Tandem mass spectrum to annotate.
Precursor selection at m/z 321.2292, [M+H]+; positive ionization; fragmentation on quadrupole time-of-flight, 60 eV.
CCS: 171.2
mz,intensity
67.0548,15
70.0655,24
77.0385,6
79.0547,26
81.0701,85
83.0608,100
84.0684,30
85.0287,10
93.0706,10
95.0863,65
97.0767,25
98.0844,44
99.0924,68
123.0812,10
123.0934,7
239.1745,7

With [M+H]+ as the ion type, we get M = 321.2292 - 1.0073 = 320.2219.
Mass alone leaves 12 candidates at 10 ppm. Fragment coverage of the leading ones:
C10H28N10S 0.0 ppm, 94%
C17H28N4O2 +2.2 ppm, 99%
C10H25FN10O +7.0 ppm, 97%
C15H27F3N4 +9.8 ppm, 94%
Fragment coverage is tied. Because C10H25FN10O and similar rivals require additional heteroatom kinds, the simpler C17H28N4O2 is chosen (+2.2 ppm; RDBE 6).
Going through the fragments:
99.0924 C5H11N2+, loss of C12H18N2O2
98.0844 C5H10N2+, loss of C12H19N2O2
95.0863 C7H11+, loss of C10H18N4O2
84.0684 C4H8N2+, loss of C13H21N2O2
83.0608 C4H7N2+, loss of C13H22N2O2
81.0701 C6H9+, loss of C11H20N4O2
79.0547 C6H7+, loss of C11H22N4O2
Suggested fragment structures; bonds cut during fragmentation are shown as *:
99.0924 *C1CN(*)CCN1C
98.0844 *C1CN(*)CCN1C
83.0608 *c1nccn1C
Annotation: Cn1ccnc1C1CN(C(=O)CCC2CCC(C)O2)CCN1C, C17H28N4O2
